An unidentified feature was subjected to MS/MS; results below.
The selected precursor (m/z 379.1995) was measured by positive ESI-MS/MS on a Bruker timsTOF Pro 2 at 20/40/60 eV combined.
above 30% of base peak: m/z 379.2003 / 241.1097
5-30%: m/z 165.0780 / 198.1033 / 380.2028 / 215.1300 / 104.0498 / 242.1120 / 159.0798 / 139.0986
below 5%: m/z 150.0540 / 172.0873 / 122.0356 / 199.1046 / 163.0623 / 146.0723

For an [M+H]+ ion, the uncharged species has mass 379.1995 - 1.0073 = 378.1922 Da.
A 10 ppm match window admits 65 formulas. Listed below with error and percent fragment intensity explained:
C19H22N8O +1.5 ppm, 89%
C16H23FN8O2 -1.5 ppm, 89%
C19H30N4S2 +2.7 ppm, 87%
C17H27N6O2P -2.9 ppm, 89%
The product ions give C19H22N8O and C16H23FN8O2 the same support; formula: C19H22N8O (+1.5 ppm, RDBE 13).
My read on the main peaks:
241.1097 C13H13N4O+, loss of C6H10N4
215.1300 C12H15N4+, loss of C7H8N4O
198.1033 C12H12N3+, loss of C7H11N5O
172.0873 C10H10N3+, loss of C9H13N5O
165.0780 C7H9N4O+, loss of C12H14N4
139.0986 C6H11N4+, loss of C13H12N4O
122.0356 C5H4N3O+, loss of C14H19N5
Rough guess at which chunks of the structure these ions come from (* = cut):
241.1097 *C(=O)NC1CCc2nnc(-c3ccccc3)n2C1
215.1300 *NC1CCc2nnc(-c3ccccc3)n2C1
198.1033 *C1CCc2nnc(-c3ccccc3)n2C1
165.0780 *C(=O)Nc1cnc(N(C)C)nc1
Note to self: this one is CN(C)c1ncc(NC(=O)NC2CCc3nnc(-c4ccccc4)n3C2)cn1, C19H22N8O.
